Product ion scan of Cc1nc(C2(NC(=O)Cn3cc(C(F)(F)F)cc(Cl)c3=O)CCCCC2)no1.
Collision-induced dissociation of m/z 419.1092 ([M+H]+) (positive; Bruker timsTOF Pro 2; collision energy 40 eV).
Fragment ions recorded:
30-100%: 123.0924	165.1030	209.9934 [C7H4ClF3NO+]	237.9885 [C8H4ClF3NO2+]
5-30%: 79.0550	81.0704 [C6H9+]	98.0970 [C6H12N+]	181.9987 [C6H4ClF3N+]
0-5%: 96.0813 [C6H10N+]	106.0658	140.1188 [C7H14N3+]	179.9832 [C6H2ClF3N+]	182.1291 [C9H16N3O+]
